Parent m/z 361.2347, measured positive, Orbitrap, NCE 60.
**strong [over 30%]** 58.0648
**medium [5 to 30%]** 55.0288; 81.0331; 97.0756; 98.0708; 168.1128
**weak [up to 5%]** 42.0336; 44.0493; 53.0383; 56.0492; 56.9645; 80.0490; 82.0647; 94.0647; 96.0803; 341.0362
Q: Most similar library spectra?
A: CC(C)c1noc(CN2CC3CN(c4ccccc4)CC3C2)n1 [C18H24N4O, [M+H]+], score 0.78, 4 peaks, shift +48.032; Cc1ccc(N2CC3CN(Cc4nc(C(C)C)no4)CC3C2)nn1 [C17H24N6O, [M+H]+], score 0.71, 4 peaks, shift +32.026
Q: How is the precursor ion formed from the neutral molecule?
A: [M+NH4]+
Q: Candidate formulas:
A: C18H25N5O2 (+0.1 ppm), C9H27FN9O2P (-0.2 ppm), C18H33NOS2 (+1.5 ppm); 15 CHNOPSFCl formulas within 5 ppm
Q: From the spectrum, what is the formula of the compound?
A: C18H25N5O2
Q: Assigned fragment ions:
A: 97.0756 C5H9N2+; 81.0331 C5H5O+; 58.0648 C3H8N+
Q: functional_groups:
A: carbamate; pyridine; pyrazole
Q: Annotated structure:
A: CC(C)(C)OC(=O)N1CCCN(c2cc(-c3ccncc3)[nH]n2)CC1
